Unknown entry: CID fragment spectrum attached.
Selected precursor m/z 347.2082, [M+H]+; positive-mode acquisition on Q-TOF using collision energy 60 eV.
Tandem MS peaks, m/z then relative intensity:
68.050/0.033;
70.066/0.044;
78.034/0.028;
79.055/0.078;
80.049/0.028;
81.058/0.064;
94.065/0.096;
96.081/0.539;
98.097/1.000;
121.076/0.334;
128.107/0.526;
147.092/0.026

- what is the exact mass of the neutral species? 346.2005
- Which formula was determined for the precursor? C18H27N4O3+
- Which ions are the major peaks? 128.107 C7H14NO+; 121.076 C7H9N2+; 98.097 C6H12N+; 96.081 C6H10N+; 94.065 C6H8N+
- Which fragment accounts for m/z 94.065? C6H8N+
- Precursor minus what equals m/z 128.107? C11H13N3O2
- Give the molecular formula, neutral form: C18H26N4O3
- Double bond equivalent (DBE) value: 8
- What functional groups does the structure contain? amide; lactam; methoxy; aniline nitrogen; pyridine; piperazine
- Name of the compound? 3-methoxy-1-{2-oxo-2-[4-(pyridin-2-yl)piperazin-1-yl]ethyl}azepan-2-one
- Predicted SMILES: C1(=O)C(OC)CCCCN1CC(=O)N1CCN(c2ccccn2)CC1
